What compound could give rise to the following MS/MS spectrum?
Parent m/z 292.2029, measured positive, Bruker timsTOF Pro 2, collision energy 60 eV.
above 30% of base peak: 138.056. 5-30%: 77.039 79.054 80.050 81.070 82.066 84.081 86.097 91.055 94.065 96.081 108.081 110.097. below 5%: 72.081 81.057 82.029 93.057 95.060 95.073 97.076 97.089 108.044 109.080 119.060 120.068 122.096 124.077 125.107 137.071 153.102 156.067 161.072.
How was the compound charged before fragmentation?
[M+H]+
What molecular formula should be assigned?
C16H25N3O2
SMILES:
c1(C(C)C)cc(C(=O)N2C3CCC2CN(CC)CC3)no1
